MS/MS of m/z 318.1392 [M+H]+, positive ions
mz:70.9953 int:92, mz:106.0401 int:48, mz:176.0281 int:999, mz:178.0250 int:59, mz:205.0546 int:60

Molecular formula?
C15H19N5OS
RDB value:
9
Propose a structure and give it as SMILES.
NC(=O)CN(Cc1csc(-c2ncccn2)n1)C1CCCC1
Which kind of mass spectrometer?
Bruker timsTOF Pro 2
Which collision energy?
40 eV
Collision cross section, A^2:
172.4
